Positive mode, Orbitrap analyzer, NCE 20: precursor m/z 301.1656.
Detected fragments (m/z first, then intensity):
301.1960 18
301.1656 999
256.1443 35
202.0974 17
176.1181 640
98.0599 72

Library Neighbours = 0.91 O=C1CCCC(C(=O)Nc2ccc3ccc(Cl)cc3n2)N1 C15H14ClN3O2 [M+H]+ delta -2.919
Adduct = [M+H]+
Formula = C16H20N4O2
Neutral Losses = CH3NO (formamide (or NH3 + CO)) to 256.1443
Smiles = CCCn1c(NC(=O)C2CCCC(=O)N2)nc2ccccc21
